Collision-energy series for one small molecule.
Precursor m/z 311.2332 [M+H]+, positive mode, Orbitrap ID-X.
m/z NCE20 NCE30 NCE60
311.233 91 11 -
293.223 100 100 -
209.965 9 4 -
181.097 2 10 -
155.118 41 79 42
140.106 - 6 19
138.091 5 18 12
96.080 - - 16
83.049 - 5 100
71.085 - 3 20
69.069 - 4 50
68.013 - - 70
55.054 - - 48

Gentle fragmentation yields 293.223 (C17H29N2O2+) as the main ion, while stronger fragmentation makes 83.049 (C5H7O+) the main ion.
Top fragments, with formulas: 293.223 C17H29N2O2+, 181.097 C9H13N2O2+, 155.118 C8H15N2O+, 140.106 C8H14NO+, 138.091 C8H12NO+, 96.080 C6H10N+, 83.049 C5H7O+, 71.085 C5H11+. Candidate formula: C17H30N2O3. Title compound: N'-(5,5-dimethyl-3-oxocyclohex-1-en-1-yl)-4-hydroxynonanehydrazide. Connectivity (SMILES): CCCCCC(O)CCC(=O)NNC1=CC(=O)CC(C)(C)C1.
